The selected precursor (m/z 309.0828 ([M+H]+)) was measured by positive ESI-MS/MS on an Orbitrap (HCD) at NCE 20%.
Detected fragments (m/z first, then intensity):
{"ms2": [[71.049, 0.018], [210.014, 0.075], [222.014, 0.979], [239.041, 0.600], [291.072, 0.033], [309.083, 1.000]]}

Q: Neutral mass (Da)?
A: 308.0750
Q: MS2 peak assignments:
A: 291.072 C15H16ClN2S+, 239.041 C11H12ClN2S+, 222.014 C11H9ClNS+, 210.014 C10H9ClNS+
Q: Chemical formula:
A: C15H17ClN2OS
Q: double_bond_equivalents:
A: 8
Q: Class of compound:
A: Azoles / Thiazoles
Q: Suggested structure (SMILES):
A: n1c(CCNC(=O)CCC)csc1-c1ccc(Cl)cc1
Q: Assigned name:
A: Azoramide
